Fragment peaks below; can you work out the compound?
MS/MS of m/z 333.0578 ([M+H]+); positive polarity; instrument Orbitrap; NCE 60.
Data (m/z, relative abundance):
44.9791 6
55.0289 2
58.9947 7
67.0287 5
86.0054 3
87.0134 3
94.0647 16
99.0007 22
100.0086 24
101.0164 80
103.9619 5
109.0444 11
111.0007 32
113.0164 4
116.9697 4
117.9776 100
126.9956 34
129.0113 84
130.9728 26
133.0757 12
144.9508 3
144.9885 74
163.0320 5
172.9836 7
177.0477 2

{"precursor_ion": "C13H13N6OS2+", "formula": "C13H12N6OS2", "groups": "amide, thioether, benzene ring, thiazole", "smiles": "Cc1ccc(-n2nnnc2SCC(=O)Nc2nccs2)cc1"}
